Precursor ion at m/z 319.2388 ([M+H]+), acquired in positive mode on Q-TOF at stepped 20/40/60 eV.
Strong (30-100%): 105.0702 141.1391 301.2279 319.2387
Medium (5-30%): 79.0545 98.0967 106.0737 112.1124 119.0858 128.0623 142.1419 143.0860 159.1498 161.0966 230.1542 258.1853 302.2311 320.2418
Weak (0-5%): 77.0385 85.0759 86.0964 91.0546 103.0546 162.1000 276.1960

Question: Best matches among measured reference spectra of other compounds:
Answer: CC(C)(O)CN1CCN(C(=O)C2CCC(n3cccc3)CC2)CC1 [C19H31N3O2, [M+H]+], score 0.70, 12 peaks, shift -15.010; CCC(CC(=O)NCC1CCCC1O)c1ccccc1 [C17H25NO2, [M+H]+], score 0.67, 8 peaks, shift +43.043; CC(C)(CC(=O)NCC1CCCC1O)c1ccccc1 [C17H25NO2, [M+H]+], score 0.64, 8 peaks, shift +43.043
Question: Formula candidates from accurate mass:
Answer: C19H30N2O2 (+2.5 ppm), C14H31ClN6 (+5.2 ppm), C16H34N2O2S (-8.1 ppm); 9 CHNOPSFCl formulas within 10 ppm
Question: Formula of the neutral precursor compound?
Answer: C19H30N2O2
Question: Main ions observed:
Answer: 301.2279 C19H29N2O+; 161.0966 C11H13O+; 159.1498 C8H19N2O+; 141.1391 C8H17N2+; 105.0702 C8H9+
Question: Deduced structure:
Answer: Cc1ccc(CCCC(=O)N2CCN(CC(C)(C)O)CC2)cc1
Question: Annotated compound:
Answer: 1-[4-(2-hydroxy-2-methylpropyl)piperazin-1-yl]-4-(4-methylphenyl)butan-1-one
